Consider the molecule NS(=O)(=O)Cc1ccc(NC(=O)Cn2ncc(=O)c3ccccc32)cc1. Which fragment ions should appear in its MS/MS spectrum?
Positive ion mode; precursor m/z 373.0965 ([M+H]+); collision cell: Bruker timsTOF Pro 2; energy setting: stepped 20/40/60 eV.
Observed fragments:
77.0387 6 C6H5+
91.0544 5 C7H7+
92.0496 3 C6H6N+
92.0617 3 C7H8+
104.0493 4 C7H6N+
105.0335 4 C7H5O+
106.0654 20 C7H8N+
118.0655 49 C8H8N+
119.0730 31 C8H9N+
132.0449 76 C8H6NO+
146.0607 6 C9H8NO+
147.0594 47
159.0559 64 C9H7N2O+
264.1133 2 C16H14N3O+
292.1085 61 C17H14N3O2+
373.0970 100 C17H17N4O4S+
